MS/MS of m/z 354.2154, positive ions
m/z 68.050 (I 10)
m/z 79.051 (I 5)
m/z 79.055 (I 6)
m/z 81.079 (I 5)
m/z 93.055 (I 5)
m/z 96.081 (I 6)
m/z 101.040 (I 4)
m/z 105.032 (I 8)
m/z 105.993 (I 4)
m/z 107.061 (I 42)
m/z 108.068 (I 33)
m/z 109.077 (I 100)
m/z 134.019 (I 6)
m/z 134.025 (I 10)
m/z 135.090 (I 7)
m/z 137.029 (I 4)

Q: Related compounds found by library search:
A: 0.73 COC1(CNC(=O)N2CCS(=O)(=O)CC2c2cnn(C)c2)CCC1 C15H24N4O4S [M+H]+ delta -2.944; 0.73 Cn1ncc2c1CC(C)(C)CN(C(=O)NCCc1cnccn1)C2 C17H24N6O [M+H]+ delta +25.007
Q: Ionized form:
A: [M+Na]+
Q: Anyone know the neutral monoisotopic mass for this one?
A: 331.2260
Q: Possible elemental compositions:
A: C19H29N3O2 (+0.6 ppm), C9H27F2N9O2 (+1.8 ppm), C14H30ClN7 (+3.2 ppm), C18H34ClNO2 (-4.9 ppm), C15H25N9 (+8.7 ppm); 12 CHNOPSFCl formulas within 10 ppm
Q: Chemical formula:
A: C19H29N3O2
Q: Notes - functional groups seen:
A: amide, tertiary amine, benzene ring, piperidine, morpholine
Q: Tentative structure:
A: Cc1cccc(CNC(=O)CN2CCCC(N3CCOCC3)C2)c1
Q: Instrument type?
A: Bruker timsTOF Pro 2
Q: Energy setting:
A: 60 eV
Q: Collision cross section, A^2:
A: 186.3
